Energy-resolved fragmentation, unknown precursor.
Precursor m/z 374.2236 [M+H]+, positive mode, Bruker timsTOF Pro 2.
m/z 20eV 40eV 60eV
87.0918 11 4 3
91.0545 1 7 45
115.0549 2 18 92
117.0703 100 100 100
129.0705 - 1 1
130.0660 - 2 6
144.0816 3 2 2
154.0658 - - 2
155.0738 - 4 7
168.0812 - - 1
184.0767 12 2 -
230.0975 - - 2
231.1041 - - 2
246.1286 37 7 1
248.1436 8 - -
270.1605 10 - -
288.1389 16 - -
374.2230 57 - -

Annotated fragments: 270.1605 C16H20N3O+; 184.0767 C12H10NO+; 117.0703 C9H9+; 115.0549 C9H7+; 91.0545 C7H7+; 87.0918 C4H11N2+. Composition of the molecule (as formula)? C24H27N3O. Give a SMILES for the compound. O=C(CCc1c[nH]c2ccccc12)N1CCN(CC=Cc2ccccc2)CC1.
